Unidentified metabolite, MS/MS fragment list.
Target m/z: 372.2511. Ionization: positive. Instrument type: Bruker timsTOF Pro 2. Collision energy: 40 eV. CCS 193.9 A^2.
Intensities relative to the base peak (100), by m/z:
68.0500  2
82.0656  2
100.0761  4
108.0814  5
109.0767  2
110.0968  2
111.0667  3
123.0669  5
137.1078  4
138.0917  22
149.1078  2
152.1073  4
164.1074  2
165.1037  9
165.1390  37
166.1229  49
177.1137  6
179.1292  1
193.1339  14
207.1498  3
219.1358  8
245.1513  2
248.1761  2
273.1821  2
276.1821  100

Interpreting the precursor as [M+H]+ gives M = 372.2511 - 1.0073, i.e. 371.2438 Da.
10 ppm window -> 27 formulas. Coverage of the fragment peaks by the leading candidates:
C19H29N7O +1.3 ppm, 100%
C17H34N5O2P -3.2 ppm, 66%
C18H34ClN5O -3.7 ppm, 63%
C18H33N3O5 +4.9 ppm, 97%
C19H34FN3OS +8.5 ppm, 97%
Formula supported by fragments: C19H29N7O, +1.3 ppm, RDBE 9.
Explained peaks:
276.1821 C14H22N5O+, loss of C5H8N2
219.1358 C10H15N6+, loss of C9H15NO
177.1137 C9H13N4+, loss of C10H17N3O
166.1229 C10H16NO+, loss of C9H14N6
165.1390 C10H17N2+, loss of C9H13N5O
165.1037 C9H13N2O+, loss of C10H17N5
138.0917 C8H12NO+, loss of C11H18N6
Everything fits Cc1cc(C)n(Cc2nnc(N3CCC(N4CCCCC4=O)CC3)n2C)n1, a C19H29N7O molecule.
